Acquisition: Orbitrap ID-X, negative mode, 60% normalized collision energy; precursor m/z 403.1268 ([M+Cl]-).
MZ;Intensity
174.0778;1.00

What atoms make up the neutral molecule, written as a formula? C16H19F3N6O. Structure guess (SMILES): Cn1nccc1-c1ccc(N2CCC(C(=O)NCC(F)(F)F)CC2)nn1.
